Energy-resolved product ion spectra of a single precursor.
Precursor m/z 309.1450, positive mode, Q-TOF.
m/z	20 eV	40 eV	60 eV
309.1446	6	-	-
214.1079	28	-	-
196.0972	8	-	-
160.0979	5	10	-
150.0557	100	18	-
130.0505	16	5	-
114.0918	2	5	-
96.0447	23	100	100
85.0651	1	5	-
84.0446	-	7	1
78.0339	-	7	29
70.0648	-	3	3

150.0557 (C8H8NO2+) rules the low-energy spectrum, and 96.0447 (C5H6NO+) rules the high-energy one.
In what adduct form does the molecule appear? [M+H]+. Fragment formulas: 214.1079 C10H16NO4+, 150.0557 C8H8NO2+, 130.0505 C5H8NO3+, 96.0447 C5H6NO+, 78.0339 C5H4N+. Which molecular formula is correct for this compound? C15H20N2O5. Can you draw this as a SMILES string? O=C(O)CN(C(=O)CCn1ccccc1=O)C1CCOCC1.
